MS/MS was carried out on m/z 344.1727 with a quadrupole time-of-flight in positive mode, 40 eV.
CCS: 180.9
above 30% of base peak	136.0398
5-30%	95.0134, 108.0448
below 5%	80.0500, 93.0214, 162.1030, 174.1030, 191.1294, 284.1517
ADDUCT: [M+H]+
FRAGMENTS: 136.0398 C7H6NO2+; 108.0448 C6H6NO+
FORMULA: C17H21N5O3
RDBE: 10
GROUPS: amide, methoxy, pyridine, piperidine, pyrazole
SMILES: c1[nH]nc(C2CCCN(C(=O)c3ccc(OC)nc3)C2)c1NC(C)=O
